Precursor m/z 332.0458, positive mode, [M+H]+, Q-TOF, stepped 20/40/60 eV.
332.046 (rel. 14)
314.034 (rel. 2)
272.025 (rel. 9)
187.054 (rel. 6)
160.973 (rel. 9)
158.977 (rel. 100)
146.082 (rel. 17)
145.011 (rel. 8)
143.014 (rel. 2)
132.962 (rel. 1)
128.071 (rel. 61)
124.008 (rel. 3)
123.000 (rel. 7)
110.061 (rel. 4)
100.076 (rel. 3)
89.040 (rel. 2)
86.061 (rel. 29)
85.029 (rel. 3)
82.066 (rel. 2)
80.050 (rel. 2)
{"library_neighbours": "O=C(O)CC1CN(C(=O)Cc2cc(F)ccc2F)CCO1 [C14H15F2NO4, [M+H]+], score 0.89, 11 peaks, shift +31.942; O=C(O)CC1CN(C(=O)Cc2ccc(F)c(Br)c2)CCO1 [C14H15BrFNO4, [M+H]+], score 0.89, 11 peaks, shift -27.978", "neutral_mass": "331.0378", "formula": "C14H15Cl2NO4", "fragments": "272.025 C12H12Cl2NO2+; 158.977 C7H5Cl2+; 146.082 C6H12NO3+; 128.071 C6H10NO2+; 123.000 C7H4Cl+; 110.061 C6H8NO+; 100.076 C5H10NO+; 86.061 C4H8NO+", "groups": "carboxylic acid, amide, benzene ring, morpholine, aryl chloride", "smiles": "O=C(O)CC1CN(C(=O)Cc2cc(Cl)ccc2Cl)CCO1"}
